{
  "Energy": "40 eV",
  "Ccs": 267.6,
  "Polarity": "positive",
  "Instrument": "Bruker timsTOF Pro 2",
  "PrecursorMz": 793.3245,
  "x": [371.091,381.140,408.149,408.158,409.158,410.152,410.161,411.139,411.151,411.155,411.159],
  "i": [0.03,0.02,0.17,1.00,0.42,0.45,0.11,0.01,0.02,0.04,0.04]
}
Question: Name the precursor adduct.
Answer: [2M+Na]+
Question: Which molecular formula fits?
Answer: C20H24ClN5O
